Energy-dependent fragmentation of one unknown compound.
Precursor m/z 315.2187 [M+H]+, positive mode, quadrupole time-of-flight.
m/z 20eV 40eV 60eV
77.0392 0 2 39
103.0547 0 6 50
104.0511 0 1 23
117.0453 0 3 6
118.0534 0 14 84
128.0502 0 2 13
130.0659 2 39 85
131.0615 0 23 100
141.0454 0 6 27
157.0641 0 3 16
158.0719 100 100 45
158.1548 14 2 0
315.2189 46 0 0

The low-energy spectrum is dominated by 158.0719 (C9H8N3+), the high-energy spectrum by 131.0615 (C8H7N2+).
Question: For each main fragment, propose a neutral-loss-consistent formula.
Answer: 158.1548 C9H20NO+; 158.0719 C9H8N3+; 141.0454 C9H5N2+; 131.0615 C8H7N2+; 118.0534 C7H6N2+
Question: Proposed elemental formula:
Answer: C18H26N4O
Question: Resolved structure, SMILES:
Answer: CC(C)(C)C1OCCC1CNCc1c[nH]nc1-c1cccnc1
Question: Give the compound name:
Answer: {[(2S,3R)-2-tert-butyloxolan-3-yl]methyl}({[3-(pyridin-3-yl)-1H-pyrazol-4-yl]methyl})amine
